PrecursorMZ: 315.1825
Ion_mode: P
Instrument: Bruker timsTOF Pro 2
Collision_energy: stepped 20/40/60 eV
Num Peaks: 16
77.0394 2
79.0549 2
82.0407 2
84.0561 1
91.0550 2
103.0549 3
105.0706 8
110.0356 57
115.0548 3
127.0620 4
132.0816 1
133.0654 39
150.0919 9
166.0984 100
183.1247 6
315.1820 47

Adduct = [M+H]+
Formula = C17H22N4O2
Groups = alcohol, urea, benzene ring, pyrazole
Smiles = CC(C)Cn1cc(NC(=O)NC2c3ccccc3CC2O)cn1
Name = 1-[(1R,2S)-2-hydroxy-2,3-dihydro-1H-inden-1-yl]-3-[1-(2-methylpropyl)-1H-pyrazol-4-yl]urea
